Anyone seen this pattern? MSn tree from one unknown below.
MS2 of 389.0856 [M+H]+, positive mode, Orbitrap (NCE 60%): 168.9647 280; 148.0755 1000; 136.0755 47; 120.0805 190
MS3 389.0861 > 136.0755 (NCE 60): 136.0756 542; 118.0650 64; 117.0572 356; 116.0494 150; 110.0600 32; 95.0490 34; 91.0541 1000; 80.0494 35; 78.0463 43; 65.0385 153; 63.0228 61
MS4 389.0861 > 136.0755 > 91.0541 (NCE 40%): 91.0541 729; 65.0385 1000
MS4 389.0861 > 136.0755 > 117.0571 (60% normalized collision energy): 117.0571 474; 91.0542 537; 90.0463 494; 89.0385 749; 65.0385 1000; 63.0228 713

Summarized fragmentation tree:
C19H22BrN2O2+ -(C11H12BrNO)-> C8H10NO+ -(CH3NO)-> C7H7+
C19H22BrN2O2+ -(C11H12BrNO)-> C8H10NO+ -(H3O)-> C8H7N+
- Based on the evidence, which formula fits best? C19H21BrN2O2
- Suggested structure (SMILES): CC(C)(C(=O)NCc1cc2c([nH]c1=O)CCC2)c1ccccc1Br
